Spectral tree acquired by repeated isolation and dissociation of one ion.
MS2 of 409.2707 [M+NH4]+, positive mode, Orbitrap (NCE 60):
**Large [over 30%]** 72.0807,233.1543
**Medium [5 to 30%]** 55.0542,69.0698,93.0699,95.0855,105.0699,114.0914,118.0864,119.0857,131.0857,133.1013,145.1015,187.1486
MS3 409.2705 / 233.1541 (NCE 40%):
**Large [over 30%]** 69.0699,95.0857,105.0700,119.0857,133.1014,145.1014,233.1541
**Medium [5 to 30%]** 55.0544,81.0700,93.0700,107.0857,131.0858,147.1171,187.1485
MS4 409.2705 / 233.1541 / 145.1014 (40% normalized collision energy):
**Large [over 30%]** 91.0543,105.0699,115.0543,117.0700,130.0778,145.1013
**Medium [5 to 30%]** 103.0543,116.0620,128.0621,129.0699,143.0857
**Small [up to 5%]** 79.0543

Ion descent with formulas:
C22H37N2O5+, minus C7H16N2O3 gives C15H21O2+, minus C4H8O2 gives C11H13+
Formula: C22H33NO5. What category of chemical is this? Naphthofurans. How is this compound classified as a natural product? Terpenoids / Sesquiterpenoids. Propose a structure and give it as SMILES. CC(=O)NC(C(=O)OC1CCC(C)(C)C2CCC3=C(COC3=O)C12C)C(C)C. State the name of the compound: Purpuride. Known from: Penicillium purpurogenum.
